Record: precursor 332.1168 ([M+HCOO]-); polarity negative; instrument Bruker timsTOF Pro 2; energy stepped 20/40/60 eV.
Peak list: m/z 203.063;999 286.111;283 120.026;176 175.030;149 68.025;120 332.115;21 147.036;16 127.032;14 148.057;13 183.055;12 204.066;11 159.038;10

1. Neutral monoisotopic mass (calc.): 287.1182
2. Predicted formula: C14H14FN5O
3. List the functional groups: alcohol, aniline nitrogen, nitrile, benzene ring, pyrrolidine, aryl fluoride
4. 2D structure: N#Cc1cc(F)ccc1N1CCC(O)(Cn2ccnn2)C1
